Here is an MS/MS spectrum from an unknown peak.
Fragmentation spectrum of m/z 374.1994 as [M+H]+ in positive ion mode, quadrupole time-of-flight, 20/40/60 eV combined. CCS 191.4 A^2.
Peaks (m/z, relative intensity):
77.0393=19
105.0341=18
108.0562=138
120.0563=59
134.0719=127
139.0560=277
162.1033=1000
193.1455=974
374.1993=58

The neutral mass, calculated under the [M+H]+ assumption, is 374.1994 - 1.0073 = 373.1921 Da.
Taking C19H24FN5O2 from the 53 candidates at 10 ppm (+1.9 ppm error, RDBE 10).
Fragment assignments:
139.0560 C8H8FO+, loss of C11H17N5O
108.0562 C5H6N3+, loss of C14H19FN2O2
Q: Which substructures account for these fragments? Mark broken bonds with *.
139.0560 *Cc1ccc(OC)c(F)c1
Output: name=3-[(3-fluoro-4-methoxyphenyl)methyl]-1-methyl-1-[1-(pyridazin-3-yl)piperidin-3-yl]urea; formula=C19H24FN5O2; smiles=COc1ccc(CNC(=O)N(C)C2CCCN(c3cccnn3)C2)cc1F
